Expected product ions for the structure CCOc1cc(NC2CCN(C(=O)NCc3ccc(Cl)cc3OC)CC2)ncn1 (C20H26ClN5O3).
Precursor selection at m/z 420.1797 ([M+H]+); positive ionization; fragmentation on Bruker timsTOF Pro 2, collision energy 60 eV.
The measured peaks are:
BEGIN PEAKS
125.0155(100%)
155.0261(37%)
112.0509(27%)
84.0813(12%)
138.0300(11%)
89.0389(8%)
150.0667(6%)
140.0818(5%)
99.0000(5%)
221.1035(4%)
91.0546(3%)
127.0312(3%)
153.0219(3%)
90.0464(2%)
END PEAKS
